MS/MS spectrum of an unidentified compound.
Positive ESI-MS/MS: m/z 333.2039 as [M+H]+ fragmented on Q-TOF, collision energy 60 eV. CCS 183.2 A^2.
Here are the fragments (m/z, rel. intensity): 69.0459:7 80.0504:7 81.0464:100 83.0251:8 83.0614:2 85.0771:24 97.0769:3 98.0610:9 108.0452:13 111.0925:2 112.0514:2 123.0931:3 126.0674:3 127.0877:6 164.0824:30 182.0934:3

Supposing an [M+H]+ ion, M works out to 333.2039 - 1.0073 = 332.1966 Da.
28 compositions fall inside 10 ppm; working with C16H24N6O2 (+1.7 ppm; RDBE 8).
Working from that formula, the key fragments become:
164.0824 C8H10N3O+, loss of C8H15N3O
108.0452 C6H6NO+, loss of C10H19N5O
98.0610 C5H8NO+, loss of C11H17N5O
83.0251 C3H3N2O+, loss of C13H22N4O
81.0464 C4H5N2+, loss of C12H20N4O2
80.0504 C5H6N+, loss of C11H19N5O2
69.0459 C3H5N2+, loss of C13H20N4O2
Cleaved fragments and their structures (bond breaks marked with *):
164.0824 *CN1CCC(*)(c2nc(C)no2)C1
83.0251 *c1nc(C)no1
81.0464 *Cc1cncn1*
69.0459 *c1cncn1*
We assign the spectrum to N-[3-(3-methyl-1,2,4-oxadiazol-5-yl)-1-{[1-(propan-2-yl)-1H-imidazol-5-yl]methyl}pyrrolidin-3-yl]acetamide, formula C16H24N6O2, SMILES CC(=O)NC1(c2nc(C)no2)CCN(Cc2cncn2C(C)C)C1.
